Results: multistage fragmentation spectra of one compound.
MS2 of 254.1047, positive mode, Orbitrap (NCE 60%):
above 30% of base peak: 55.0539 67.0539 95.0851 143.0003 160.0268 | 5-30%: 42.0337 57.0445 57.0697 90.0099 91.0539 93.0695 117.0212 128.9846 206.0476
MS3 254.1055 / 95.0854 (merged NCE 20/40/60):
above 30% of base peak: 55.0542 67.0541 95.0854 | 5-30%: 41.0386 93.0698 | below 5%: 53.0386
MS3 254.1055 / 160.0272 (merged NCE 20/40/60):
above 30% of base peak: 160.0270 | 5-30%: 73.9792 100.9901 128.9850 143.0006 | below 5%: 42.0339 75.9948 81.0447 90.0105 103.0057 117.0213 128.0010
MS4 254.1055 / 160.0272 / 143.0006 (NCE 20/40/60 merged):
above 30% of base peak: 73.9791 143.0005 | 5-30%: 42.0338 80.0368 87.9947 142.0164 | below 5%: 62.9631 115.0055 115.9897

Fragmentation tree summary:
C12H17ClN3O+, minus C5H6ClN3O gives C7H11+
C12H17ClN3O+, minus C7H10 gives C5H7ClN3O+, minus H3N gives C5H4ClN2O+
1. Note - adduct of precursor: [M+H-H2O]+
2. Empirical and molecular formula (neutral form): C12H18ClN3O2
3. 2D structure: COc1ncc(Cl)c(NCC2(O)CCCCC2)n1
